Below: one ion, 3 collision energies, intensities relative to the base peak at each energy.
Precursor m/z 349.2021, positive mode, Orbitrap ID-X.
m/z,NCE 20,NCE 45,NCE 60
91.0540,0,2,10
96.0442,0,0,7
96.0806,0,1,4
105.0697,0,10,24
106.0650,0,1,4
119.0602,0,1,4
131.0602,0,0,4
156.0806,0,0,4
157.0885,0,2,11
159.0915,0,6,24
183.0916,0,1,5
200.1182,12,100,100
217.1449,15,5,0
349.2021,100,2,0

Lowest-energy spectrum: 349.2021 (C21H25N4O+) on top. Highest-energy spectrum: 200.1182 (C12H14N3+) on top.
adduct: [M+H]+
fragments: 217.1449 C12H17N4+, 200.1182 C12H14N3+, 157.0885 C11H11N+, 105.0697 C8H9+, 91.0540 C7H7+
formula: C21H24N4O
smiles: Cc1nn(-c2ccccn2)c(C)c1CCNC(=O)CCc1ccccc1
